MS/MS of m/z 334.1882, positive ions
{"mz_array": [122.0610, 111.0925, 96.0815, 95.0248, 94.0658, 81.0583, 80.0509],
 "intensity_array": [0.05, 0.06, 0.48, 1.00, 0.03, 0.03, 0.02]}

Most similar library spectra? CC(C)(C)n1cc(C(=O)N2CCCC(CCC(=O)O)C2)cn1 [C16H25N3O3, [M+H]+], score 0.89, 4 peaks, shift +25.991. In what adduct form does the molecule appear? [M+H]+. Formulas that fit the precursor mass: C16H23N5O3 (+2.5 ppm), C13H27N5O3S (-7.6 ppm), C11H21F2N9O (-8.4 ppm), C13H24F5N3O (-9.1 ppm), C14H22F3N5O (+9.8 ppm); 23 CHNOPSFCl formulas within 10 ppm. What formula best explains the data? C16H23N5O3. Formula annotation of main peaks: 122.0610 C7H8NO+; 111.0925 C6H11N2+; 96.0815 C6H10N+; 95.0248 C4H3N2O+. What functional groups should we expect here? amide; alcohol; piperidine; pyrazole. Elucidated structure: Cc1noc(CC2(O)CCCN(C(=O)c3ccnn3C(C)C)C2)n1. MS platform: Bruker timsTOF Pro 2. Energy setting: 60 eV. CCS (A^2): 176.0.
